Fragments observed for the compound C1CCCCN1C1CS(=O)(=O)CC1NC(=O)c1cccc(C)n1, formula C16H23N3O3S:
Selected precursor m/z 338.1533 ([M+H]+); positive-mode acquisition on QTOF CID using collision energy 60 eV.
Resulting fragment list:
strong (>30%): 92.0500 [C6H6N+]
medium (5-30%): 119.0610 [C7H7N2+] 120.0448 [C7H6NO+]
weak (<5%): 86.0965 [C5H12N+] 112.1125 [C7H14N+] 138.1280 [C9H16N+] 145.0766 [C9H9N2+]
